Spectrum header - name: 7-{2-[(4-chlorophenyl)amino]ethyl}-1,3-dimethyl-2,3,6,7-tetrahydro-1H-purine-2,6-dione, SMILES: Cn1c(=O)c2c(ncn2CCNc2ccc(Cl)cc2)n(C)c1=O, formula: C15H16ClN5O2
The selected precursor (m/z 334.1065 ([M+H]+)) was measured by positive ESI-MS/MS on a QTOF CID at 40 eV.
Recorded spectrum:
        #        mz  Int. [%]
        1  207.0898       100
        2  181.0719         8
        3  181.0541         4
        4  163.0974        27
        5  154.0404         9
        6  152.0480         3
        7  150.0673        10
        8  148.0741         8
        9  134.0727         6
       10  134.0704         7
       11  125.0627         3
       12  123.0738         4
       13  123.0573         5
       14  122.0712         5
       15  119.0733        11
       16  118.0666         5
       17  110.0697         4
       18  109.0782         5
       19   95.0590         3
       20   83.0625         3
